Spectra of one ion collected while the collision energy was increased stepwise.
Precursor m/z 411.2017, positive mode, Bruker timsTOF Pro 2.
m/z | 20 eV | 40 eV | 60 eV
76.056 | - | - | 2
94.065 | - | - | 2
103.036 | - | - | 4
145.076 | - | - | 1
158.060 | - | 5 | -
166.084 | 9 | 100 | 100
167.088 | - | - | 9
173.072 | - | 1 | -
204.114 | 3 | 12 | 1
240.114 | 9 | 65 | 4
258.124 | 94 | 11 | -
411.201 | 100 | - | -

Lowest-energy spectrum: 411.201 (C20H26F3N4O2+) on top. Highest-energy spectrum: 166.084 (C7H11F3N+) on top.
ADDUCT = [M+H]+
FORMULA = C20H25F3N4O2
SMILES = Cc1c(NC(=O)CCN2CCCC(C(F)(F)F)C2)c(=O)n(-c2ccccc2)n1C
NAME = N-(1,5-dimethyl-3-oxo-2-phenyl-2,3-dihydro-1H-pyrazol-4-yl)-3-[3-(trifluoromethyl)piperidin-1-yl]propanamide
